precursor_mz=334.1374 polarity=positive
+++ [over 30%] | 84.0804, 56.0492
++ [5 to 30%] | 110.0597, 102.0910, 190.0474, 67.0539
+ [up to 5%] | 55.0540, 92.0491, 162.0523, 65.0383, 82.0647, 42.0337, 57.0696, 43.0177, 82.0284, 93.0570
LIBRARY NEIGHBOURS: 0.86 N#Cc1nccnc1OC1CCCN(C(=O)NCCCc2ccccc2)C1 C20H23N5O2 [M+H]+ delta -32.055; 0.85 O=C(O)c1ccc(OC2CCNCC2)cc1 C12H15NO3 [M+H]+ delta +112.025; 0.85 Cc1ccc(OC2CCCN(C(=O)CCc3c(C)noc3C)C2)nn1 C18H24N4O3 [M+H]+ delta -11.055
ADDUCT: [M+H]+
CANDIDATE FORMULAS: C9H24N3O8P (+0.1 ppm), C14H18F3N3O3 (+0.3 ppm), C12H20F5N3S (+0.9 ppm), C12H15N9O3 (+1.0 ppm); 25 CHNOPSFCl formulas within 5 ppm
FORMULA: C14H18F3N3O3
FRAGMENTS: 110.0597 C6H8NO+, 84.0804 C5H10N+, 56.0492 C3H6N+
SMILES: O=C(NCc1cccnc1OCC(F)(F)F)N1CCCC(O)C1
INSTRUMENT: Orbitrap ID-X
COLLISION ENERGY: NCE 60%
